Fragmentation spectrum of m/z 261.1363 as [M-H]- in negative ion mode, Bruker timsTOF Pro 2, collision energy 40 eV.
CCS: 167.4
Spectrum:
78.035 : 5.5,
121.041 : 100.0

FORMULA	C13H18N4O2
PRECURSOR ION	C13H17N4O2-
SMILES	NCC1CCCCN1C(=O)c1ccc(C(N)=O)nc1
